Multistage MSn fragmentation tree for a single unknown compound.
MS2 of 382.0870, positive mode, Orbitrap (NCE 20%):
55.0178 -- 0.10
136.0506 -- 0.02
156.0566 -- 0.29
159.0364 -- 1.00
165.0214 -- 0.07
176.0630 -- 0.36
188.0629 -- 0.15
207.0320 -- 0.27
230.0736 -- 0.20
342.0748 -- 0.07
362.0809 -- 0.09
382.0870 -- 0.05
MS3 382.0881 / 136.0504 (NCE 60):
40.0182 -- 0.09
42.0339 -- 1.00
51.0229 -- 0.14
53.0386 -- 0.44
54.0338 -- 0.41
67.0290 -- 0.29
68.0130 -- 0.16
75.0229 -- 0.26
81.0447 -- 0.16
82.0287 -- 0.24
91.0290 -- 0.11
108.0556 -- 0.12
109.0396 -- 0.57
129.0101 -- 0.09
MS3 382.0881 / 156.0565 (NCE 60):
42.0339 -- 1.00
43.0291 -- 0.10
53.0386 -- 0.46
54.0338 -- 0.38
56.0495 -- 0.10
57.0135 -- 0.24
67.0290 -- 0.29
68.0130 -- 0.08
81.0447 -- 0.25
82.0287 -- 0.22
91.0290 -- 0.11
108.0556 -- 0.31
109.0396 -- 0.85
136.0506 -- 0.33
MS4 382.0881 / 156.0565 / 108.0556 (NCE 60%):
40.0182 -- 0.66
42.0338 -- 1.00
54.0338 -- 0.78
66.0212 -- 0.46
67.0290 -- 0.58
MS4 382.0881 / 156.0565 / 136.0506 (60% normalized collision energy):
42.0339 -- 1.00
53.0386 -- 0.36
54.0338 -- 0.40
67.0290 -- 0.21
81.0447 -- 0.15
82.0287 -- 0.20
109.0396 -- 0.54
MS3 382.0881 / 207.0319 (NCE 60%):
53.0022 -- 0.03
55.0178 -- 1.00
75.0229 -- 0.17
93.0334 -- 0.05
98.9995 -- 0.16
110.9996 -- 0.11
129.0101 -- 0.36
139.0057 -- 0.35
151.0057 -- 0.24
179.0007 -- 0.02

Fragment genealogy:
C16H15ClF2N5O2+, minus C10H9ClF2N2O gives C6H6N3O+
C16H15ClF2N5O2+, minus C10H8ClFN2O gives C6H7FN3O+, minus CHFO gives C5H6N3+
C16H15ClF2N5O2+, minus C10H8ClFN2O gives C6H7FN3O+, minus FH gives C6H6N3O+
C16H15ClF2N5O2+, minus C6H7F2N3O gives C10H8ClN2O+
Q: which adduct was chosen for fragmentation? [M+H]+. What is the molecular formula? C16H14ClF2N5O2. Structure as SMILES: Cn1cc(C(=O)NCCc2nc(-c3ccc(Cl)cc3)no2)c(C(F)F)n1.
